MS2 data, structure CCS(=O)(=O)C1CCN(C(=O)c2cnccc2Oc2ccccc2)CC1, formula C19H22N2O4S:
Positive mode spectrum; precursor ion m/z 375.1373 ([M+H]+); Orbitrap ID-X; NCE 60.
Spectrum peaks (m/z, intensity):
<productMz>82.0650 84.0807 170.0600 171.0679 184.0757 185.0836 189.1022 198.0548 200.0705 227.0816 241.0971 281.1286</productMz>
<h>11 8 32 35 32 8 11 100 25 19 9 11</h>
<ann>"C5H8N+" "C5H10N+" "C11H8NO+" "" "" "" "C11H13N2O+" "C12H8NO2+" "C12H10NO2+" "C13H11N2O2+" "C14H13N2O2+" "C17H17N2O2+"</ann>
